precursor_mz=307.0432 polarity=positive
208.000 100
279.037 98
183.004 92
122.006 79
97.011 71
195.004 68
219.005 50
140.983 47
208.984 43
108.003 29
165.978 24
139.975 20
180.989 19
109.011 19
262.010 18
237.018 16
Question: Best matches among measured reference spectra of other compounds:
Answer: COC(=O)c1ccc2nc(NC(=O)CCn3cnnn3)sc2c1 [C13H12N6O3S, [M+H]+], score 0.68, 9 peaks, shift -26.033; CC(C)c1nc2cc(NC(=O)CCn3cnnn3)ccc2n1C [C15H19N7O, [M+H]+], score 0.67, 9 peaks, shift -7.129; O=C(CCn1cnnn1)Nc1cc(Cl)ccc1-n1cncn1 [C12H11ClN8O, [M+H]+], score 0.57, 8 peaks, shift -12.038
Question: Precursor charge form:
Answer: [M+H]+
Question: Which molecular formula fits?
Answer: C11H10N6OS2
Question: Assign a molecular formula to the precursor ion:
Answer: C11H11N6OS2+
Question: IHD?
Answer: 10
Question: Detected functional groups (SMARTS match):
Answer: amide, thiophene, thiazole
Question: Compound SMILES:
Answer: O=C(CCn1cnnn1)Nc1nc(-c2cccs2)cs1
Question: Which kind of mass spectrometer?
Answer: Orbitrap ID-X, MSn scans merged into one pseudo-MS2
Question: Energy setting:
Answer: NCE 15/20/40/60 merged
